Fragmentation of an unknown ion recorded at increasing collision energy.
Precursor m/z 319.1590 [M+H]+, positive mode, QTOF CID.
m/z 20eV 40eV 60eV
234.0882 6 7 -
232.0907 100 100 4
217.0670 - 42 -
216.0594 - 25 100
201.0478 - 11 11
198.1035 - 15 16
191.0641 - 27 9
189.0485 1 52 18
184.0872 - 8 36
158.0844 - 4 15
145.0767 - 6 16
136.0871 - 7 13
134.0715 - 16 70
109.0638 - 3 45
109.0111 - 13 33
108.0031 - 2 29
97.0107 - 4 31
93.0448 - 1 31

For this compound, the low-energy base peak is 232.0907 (C12H14N3S+) and the high-energy base peak is 216.0594 (C11H10N3S+).
1. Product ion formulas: 232.0907 C12H14N3S+; 216.0594 C11H10N3S+; 201.0478 C11H9N2S+; 191.0641 C10H11N2S+; 189.0485 C10H9N2S+; 136.0871 C7H10N3+; 134.0715 C7H8N3+; 109.0111 C6H5S+
2. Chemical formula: C16H22N4OS
3. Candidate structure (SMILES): n1ccc(C)nc1N(C)CC(c1cccs1)N1CCOCC1
